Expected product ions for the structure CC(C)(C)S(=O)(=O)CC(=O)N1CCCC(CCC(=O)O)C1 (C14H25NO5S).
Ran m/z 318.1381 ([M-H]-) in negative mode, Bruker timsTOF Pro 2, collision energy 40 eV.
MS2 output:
peak_list = [(161.0281, 100, "C6H9O3S-"), (156.1037, 55, "C8H14NO2-"), (103.9576, 22, "C2O3S-")]
Ion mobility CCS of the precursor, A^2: 173.5
